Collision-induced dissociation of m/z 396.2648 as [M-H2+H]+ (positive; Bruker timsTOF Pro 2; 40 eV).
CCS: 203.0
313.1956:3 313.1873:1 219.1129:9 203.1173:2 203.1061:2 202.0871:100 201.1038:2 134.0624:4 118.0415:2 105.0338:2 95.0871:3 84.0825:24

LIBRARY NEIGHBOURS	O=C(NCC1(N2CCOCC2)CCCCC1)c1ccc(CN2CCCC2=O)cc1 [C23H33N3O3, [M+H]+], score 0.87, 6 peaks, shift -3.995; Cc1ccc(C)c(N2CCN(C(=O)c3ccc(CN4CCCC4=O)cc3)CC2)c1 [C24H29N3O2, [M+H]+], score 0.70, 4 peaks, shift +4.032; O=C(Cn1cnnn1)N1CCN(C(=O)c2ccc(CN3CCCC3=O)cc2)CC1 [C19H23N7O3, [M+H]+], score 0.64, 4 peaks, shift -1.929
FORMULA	C24H35N3O2
FRAGMENTS	219.1129 C12H15N2O2+; 202.0871 C12H12NO2+; 84.0825 C5H10N+
NAME	4-[(2-oxopyrrolidin-1-yl)methyl]-N-{[1-(piperidin-1-yl)cyclohexyl]methyl}benzamide
SMILES	O=C(NCC1(N2CCCCC2)CCCCC1)c1ccc(CN2CCCC2=O)cc1
